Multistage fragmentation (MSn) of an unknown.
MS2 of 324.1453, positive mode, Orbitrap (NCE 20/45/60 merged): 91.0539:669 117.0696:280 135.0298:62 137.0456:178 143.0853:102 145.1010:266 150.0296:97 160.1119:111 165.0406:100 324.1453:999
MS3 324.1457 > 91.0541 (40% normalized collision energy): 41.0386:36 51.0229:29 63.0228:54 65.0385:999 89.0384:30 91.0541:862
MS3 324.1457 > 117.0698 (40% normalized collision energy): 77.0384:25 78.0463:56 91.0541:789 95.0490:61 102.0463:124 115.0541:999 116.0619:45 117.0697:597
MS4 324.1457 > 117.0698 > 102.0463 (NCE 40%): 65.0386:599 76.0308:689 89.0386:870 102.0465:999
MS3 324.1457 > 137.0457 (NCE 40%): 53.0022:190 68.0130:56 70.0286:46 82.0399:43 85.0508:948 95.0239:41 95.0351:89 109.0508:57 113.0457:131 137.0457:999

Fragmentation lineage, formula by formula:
C17H18N5O2+ -(C10H11N5O2)-> C7H7+
C17H18N5O2+ -(C8H9N5O2)-> C9H9+ -(CH3)-> C8H6+
C17H18N5O2+ -(C12H13NO)-> C5H5N4O+
{"adduct": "[M+H]+", "formula": "C17H17N5O2", "smiles": "C1C(Cc2ccccc2)CCN1C(=O)c1cc(=O)n2[nH]cnc2n1"}
